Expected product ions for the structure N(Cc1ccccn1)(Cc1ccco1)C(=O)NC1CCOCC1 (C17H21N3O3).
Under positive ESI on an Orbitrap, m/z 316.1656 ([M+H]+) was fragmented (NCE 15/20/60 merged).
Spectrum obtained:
strong (>30%): 189.1021 81.0332
medium (5-30%): 121.0759 110.0597 53.0383
weak (<5%): 316.1655
